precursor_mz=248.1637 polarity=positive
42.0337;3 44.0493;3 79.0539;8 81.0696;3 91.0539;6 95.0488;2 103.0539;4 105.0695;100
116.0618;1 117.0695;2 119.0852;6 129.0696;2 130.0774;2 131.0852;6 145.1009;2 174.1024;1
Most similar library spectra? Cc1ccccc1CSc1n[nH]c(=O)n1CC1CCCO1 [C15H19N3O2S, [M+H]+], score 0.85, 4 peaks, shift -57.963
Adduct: [M+H]+
Deduce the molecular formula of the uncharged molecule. C15H21NO2
From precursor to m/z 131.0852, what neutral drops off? C5H11NO2
What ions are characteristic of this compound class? 91.0539 = benzyl/tropylium
What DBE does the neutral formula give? 6
Substructures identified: carboxylic acid, tertiary amine, benzene ring, piperidine
Structure, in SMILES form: C(=O)(O)CN1CCCC(C)C1c1ccc(C)cc1
Instrument: Orbitrap ID-X
Collision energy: 60% (normalized)
